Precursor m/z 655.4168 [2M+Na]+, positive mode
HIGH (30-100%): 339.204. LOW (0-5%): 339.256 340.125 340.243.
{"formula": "C19H28N2O2", "instrument": "Bruker timsTOF Pro 2", "collision_energy": "stepped 20/40/60 eV", "ccs": "259.9"}
